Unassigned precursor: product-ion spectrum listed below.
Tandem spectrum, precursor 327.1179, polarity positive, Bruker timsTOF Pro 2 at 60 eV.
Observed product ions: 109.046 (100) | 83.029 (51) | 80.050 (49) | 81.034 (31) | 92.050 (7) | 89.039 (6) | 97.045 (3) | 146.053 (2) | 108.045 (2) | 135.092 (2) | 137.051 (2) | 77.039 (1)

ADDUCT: [M+H]+
PRECURSOR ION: C15H20FN2O3S+
DIAGNOSTIC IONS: 109.046 = fluorobenzyl
FORMULA: C15H19FN2O3S
SMILES: Cc1ccc(F)c(S(=O)(=O)NCC(c2ccco2)N(C)C)c1
